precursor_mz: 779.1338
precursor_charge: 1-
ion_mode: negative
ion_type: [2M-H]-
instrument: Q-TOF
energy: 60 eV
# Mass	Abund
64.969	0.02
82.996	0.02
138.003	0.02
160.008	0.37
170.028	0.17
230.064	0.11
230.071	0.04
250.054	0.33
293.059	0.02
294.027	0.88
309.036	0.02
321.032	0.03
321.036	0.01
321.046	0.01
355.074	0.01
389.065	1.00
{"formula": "C18H18N2O4S2", "fragments": "294.027 C13H12NO3S2-, 230.064 C13H12NOS-, 170.028 C7H8NO2S-, 160.008 C5H6NO3S-", "smiles": "Cc1ccc(S(=O)(=O)NCc2ccco2)cc1C(=O)NCc1cccs1", "name": "5-{[(furan-2-yl)methyl]sulfamoyl}-2-methyl-N-[(thiophen-2-yl)methyl]benzamide"}
